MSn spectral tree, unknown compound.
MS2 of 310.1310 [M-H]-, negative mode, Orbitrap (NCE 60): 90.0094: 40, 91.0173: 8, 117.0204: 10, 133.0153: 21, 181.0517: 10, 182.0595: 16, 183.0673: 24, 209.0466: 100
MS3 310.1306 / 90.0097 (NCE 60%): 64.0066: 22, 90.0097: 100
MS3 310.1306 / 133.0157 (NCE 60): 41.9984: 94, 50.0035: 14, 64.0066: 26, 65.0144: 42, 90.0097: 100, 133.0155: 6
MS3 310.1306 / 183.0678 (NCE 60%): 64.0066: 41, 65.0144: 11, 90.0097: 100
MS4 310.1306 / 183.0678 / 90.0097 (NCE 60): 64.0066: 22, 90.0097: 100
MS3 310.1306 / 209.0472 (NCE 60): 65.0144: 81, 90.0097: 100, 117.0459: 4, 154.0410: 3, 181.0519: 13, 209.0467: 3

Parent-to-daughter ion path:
C16H16N5O2-, minus C12H16N2O2 gives C4N3-
C16H16N5O2-, minus C11H15NO gives C5HN4O-
C16H16N5O2-, minus C6H9NO2 gives C10H7N4-, minus C6H7N gives C4N3-
C16H16N5O2-, minus C5H11NO gives C11H5N4O-
1. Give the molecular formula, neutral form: C16H17N5O2
2. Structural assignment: N(C(=O)CN1CCOCC1)c1c(C#N)cnn1-c1ccccc1
